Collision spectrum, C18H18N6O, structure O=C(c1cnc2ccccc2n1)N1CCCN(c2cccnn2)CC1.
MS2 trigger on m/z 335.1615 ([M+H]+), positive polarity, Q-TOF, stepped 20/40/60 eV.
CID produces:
```
335.162=999 [C18H19N6O+];
129.045=746 [C8H5N2+];
136.088=257 [C7H10N3+];
108.056=165 [C5H6N3+];
102.034=157;
186.067=82 [C10H8N3O+];
157.040=74 [C9H5N2O+];
214.098=52 [C12H12N3O+]
```
CCS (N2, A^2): 173.8
